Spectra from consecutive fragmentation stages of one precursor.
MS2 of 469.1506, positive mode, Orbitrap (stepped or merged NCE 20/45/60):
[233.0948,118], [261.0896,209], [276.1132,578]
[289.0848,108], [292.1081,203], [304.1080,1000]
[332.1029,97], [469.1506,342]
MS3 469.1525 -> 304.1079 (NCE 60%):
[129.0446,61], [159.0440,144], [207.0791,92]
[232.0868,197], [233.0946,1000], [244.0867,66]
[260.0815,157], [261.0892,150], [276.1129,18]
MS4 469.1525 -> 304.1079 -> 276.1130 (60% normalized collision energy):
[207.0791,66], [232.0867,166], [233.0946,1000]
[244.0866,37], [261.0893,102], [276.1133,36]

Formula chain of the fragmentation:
C26H21N4O5+ -(C8H7NO3)-> C18H14N3O2+ -(CO)-> C17H14N3O+
adduct: [M+H]+
formula: C26H20N4O5
smiles: COc1ccc(-c2cc(=O)n3c4ccccc4n(CC(=O)Nc4ccc5c(c4)OCO5)c3n2)cc1
name: N-(1,3-benzodioxol-5-yl)-2-[2-(4-methoxyphenyl)-4-oxopyrimido[1,2-a]benzimidazol-10(4H)-yl]acetamide
